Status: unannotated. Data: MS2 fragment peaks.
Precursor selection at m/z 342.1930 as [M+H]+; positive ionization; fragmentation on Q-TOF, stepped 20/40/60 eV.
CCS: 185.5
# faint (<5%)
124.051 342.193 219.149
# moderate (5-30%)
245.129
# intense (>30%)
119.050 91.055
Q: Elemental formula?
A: C18H23N5O2
Q: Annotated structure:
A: Cc1ccccc1C(=O)NC1CCN(C(=O)Nc2cnn(C)c2)CC1
